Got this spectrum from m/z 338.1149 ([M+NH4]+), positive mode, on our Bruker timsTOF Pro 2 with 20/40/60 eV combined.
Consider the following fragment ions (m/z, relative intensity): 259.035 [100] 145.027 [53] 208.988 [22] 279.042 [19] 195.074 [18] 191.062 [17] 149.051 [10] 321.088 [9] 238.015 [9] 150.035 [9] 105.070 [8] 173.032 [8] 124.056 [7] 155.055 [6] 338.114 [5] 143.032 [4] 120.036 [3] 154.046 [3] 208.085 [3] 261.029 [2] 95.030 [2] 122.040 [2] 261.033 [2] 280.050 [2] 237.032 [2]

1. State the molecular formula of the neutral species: C13H15F3N2O2S
2. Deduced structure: CC(C)N(CCC#N)S(=O)(=O)c1ccc(C(F)(F)F)cc1
3. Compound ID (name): N-(2-cyanoethyl)-N-(propan-2-yl)-4-(trifluoromethyl)benzene-1-sulfonamide
